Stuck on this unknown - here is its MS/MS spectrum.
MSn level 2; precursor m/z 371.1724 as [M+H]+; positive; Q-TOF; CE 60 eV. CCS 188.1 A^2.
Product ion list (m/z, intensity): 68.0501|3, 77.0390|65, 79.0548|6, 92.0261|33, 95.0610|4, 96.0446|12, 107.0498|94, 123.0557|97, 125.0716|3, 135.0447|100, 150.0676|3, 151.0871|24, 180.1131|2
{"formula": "C19H22N4O4", "smiles": "CCOc1ncnc2c1CN(C(=O)CNC(=O)c1cccc(OC)c1)CC2", "name": "N-(2-{4-ethoxy-5H,6H,7H,8H-pyrido[4,3-d]pyrimidin-6-yl}-2-oxoethyl)-3-methoxybenzamide"}
